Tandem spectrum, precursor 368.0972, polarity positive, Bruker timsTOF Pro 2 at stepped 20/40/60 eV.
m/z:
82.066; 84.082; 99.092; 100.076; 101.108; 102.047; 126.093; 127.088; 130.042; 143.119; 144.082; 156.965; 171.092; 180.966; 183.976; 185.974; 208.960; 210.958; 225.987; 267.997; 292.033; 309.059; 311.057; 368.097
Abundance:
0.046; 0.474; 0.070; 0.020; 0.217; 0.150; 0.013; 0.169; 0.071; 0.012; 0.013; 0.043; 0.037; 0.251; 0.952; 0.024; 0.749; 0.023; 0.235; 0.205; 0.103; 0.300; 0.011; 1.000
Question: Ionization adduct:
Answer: [M+H]+
Question: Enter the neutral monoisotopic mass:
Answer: 367.0895
Question: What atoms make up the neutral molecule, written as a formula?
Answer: C16H22BrN3O2
Question: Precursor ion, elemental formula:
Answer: C16H23BrN3O2+
Question: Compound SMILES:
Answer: CC(=O)NC(CC(=O)N1CCCC(N)C1)c1ccc(Br)cc1
